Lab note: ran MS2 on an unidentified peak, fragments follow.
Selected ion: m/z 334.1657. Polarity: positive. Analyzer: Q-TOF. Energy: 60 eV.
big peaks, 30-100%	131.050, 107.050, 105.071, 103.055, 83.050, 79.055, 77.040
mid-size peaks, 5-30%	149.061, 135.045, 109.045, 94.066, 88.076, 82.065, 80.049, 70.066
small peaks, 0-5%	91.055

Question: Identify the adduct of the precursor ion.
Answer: [M+H]+
Question: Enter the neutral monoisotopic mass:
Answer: 333.1576
Question: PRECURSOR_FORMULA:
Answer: C18H24NO5+
Question: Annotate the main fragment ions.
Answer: 131.050 C9H7O+; 107.050 C7H7O+; 105.071 C8H9+; 103.055 C8H7+; 83.050 C5H7O+
Question: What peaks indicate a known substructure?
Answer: 77.040 = phenyl
Question: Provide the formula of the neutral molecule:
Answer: C18H23NO5
Question: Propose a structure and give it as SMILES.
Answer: CC1CN(C(=O)CCc2ccc(C(=O)O)cc2)CC2(CCOC2)O1
